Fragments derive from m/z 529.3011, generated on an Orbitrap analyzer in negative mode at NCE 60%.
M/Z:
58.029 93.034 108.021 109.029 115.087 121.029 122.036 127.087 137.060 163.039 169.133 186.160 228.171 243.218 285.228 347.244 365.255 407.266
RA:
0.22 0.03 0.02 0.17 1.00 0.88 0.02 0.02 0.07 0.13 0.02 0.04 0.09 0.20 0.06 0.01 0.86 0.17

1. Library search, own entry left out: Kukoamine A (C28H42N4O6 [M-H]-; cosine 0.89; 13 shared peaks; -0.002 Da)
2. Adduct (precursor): [M-H]-
3. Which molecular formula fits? C28H42N4O6
4. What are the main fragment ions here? 365.255 C19H33N4O3-; 243.218 C12H27N4O-; 121.029 C7H5O2-; 115.087 C5H11N2O-; 58.029 C2H4NO-
5. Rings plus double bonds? 10
6. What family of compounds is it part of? Benzenoids > Phenols
7. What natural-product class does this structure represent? Alkaloids / Ornithine alkaloids
8. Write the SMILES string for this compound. NCCCN(CCCCNCCCNC(=O)CCc1ccc(O)c(O)c1)C(=O)CCc1ccc(O)c(O)c1
9. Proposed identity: Kukoamine B
10. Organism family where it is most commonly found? Solanaceae
